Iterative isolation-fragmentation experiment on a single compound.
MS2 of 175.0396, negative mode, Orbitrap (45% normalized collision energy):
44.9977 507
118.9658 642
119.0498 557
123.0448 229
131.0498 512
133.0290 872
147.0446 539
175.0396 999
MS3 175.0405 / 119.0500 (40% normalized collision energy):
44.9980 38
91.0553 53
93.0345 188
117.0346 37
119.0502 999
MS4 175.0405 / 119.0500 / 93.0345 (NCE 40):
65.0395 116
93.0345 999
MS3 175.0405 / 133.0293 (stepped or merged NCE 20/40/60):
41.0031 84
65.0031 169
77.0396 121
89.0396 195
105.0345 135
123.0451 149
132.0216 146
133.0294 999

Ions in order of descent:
C10H7O3-, minus C2O2 gives C8H7O-, minus C2H2 gives C6H5O-
C10H7O3-, minus C2H2O gives C8H5O2-
Question: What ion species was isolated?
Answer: [M-H]-
Question: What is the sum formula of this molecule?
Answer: C10H8O3
Question: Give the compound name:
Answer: 4-methylumbelliferone
Question: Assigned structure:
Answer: Cc1cc(=O)oc2cc(O)ccc12
